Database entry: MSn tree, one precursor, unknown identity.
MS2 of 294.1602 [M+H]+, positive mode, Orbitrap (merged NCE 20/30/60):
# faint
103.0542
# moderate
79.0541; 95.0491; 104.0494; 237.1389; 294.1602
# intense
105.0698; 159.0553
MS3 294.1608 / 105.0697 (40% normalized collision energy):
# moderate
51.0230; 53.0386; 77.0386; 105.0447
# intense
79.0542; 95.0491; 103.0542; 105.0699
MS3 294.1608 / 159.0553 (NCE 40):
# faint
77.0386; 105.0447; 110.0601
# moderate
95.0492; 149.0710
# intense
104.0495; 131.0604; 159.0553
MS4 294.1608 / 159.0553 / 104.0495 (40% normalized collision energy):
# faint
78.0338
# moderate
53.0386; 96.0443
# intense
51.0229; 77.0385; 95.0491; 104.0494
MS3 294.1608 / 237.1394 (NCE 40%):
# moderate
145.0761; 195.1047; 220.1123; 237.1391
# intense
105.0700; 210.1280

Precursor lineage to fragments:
C18H20N3O+, minus C10H11N3O gives C8H9+
C18H20N3O+, minus C9H13N gives C9H7N2O+, minus C2HNO gives C7H6N+
C18H20N3O+, minus C2H3NO gives C16H17N2+
Q: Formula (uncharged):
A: C18H19N3O
Q: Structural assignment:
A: Cc1cccc(CN(C)C(=O)c2cnn3ccc(C)cc23)c1
